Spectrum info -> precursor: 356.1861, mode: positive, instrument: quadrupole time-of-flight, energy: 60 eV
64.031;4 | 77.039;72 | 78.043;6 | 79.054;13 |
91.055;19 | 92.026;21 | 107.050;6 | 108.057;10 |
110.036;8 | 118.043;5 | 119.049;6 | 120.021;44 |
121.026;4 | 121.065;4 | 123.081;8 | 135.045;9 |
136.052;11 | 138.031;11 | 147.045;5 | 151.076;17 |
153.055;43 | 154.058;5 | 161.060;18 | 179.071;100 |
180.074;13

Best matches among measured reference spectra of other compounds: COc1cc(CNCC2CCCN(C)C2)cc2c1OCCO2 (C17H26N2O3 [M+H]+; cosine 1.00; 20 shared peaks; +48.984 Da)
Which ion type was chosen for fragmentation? [M+H]+
Candidate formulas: C21H25NO4 (+1.3 ppm), C15H31Cl2N3O2 (-1.4 ppm), C19H27F2NOS (+1.9 ppm), C10H25N7O7 (-7.7 ppm); 42 CHNOPSFCl formulas within 10 ppm
Empirical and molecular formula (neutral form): C21H25NO4
Key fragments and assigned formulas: 179.071 C10H11O3+, 120.021 C7H4O2+, 77.039 C6H5+
SMILES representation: COc1cc(CNCC2CCOC2c2ccccc2)cc2c1OCCO2
